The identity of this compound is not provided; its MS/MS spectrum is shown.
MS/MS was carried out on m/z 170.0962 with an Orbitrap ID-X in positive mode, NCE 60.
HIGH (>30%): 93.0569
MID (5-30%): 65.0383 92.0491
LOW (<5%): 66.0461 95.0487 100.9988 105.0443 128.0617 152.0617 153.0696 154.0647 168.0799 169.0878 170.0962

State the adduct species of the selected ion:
[M+H]+
Annotated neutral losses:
C6H6 (benzene) to 92.0491
Elemental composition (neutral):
C12H11N
Connectivity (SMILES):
c1ccc(Nc2ccccc2)cc1
Library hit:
Diphenylamine
